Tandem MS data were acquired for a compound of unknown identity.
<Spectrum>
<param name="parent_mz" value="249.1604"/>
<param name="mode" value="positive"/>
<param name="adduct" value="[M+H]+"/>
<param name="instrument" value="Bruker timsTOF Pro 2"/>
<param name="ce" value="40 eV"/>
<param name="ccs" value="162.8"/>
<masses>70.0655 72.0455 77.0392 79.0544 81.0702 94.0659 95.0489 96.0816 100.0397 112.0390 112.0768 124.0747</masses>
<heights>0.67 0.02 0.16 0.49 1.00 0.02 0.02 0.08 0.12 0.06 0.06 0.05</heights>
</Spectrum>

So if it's [M+H]+, the molecule itself is 249.1604 - 1.0073 = 248.1531 Da.
Candidate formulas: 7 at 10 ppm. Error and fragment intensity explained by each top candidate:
C7H20N8S -0.2 ppm, 85%
C11H21FN2O3 -2.0 ppm, 71%
C14H20N2O2 +2.6 ppm, 100%
C9H21ClN6 +6.0 ppm, 66%
C7H17FN8O +8.8 ppm, 94%
Given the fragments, C14H20N2O2 is the most plausible formula (+2.6 ppm; RDBE 6).
Explaining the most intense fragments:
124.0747 C7H10NO+, loss of C7H11NO
112.0768 C6H10NO+, loss of C8H11NO
112.0390 C5H6NO2+, loss of C9H15N
100.0397 C4H6NO2+, loss of C10H15N
96.0816 C6H10N+, loss of C8H11NO2
81.0702 C6H9+, loss of C8H12N2O2
79.0544 C6H7+, loss of C8H14N2O2
77.0392 C6H5+, loss of C8H16N2O2
70.0655 C4H8N+, loss of C10H13NO2; pyrrolinium (proline/pyrrolidine immonium)
Each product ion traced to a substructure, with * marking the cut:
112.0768 *CC(=O)N(C*)C1CC1
112.0390 *C(=O)C1CC(=O)N(*)C1
96.0816 *NC1CC=CCC1
81.0702 *C1CC=CCC1
The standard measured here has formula C14H20N2O2 and structure O=C(NC1CC=CCC1)C1CC(=O)N(C2CC2)C1.
